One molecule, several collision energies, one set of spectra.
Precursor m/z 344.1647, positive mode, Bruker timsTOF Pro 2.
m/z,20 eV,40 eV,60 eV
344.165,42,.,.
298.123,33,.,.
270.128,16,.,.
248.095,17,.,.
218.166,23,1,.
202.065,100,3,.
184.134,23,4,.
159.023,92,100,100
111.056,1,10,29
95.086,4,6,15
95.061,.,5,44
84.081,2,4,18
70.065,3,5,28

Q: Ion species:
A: [M+H]+
Q: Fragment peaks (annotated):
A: 298.123 C13H20N3O3S+; 270.128 C12H20N3O2S+; 248.095 C10H18NO4S+; 184.134 C10H18NO2+; 95.086 C7H11+; 95.061 C5H7N2+; 84.081 C5H10N+; 70.065 C4H8N+
Q: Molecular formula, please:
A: C15H25N3O4S
Q: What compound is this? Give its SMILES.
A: c1(S(=O)(=O)N2C(C)CCC(C(=O)OCC)C2C)cnn(C)c1C
